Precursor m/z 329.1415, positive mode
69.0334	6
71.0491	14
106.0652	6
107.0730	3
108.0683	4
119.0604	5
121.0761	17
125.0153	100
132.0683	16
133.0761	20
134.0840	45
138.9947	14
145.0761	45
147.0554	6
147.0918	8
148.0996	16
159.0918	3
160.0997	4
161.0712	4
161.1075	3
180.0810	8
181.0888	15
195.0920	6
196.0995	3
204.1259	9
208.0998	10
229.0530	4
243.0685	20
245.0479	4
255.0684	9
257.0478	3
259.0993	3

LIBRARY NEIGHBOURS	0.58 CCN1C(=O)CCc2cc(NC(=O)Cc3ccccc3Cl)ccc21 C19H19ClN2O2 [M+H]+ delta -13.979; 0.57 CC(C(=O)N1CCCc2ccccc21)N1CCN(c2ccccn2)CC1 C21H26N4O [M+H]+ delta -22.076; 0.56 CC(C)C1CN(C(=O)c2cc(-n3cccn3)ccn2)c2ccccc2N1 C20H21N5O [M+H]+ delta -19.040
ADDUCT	[M+H]+
FORMULA	C19H21ClN2O
FRAGMENTS	243.0685 C14H12ClN2+, 148.0996 C9H12N2+, 145.0761 C9H9N2+, 134.0840 C8H10N2+, 133.0761 C8H9N2+, 132.0683 C8H8N2+, 125.0153 C7H6Cl+, 121.0761 C7H9N2+
DIAGNOSTIC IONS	125.0153 = chlorobenzyl
SMILES	c1cc(C(=O)c2cc(N)cc(N3CCC(C)CC3)c2)ccc1Cl
INSTRUMENT	Orbitrap ID-X
COLLISION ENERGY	NCE 60%
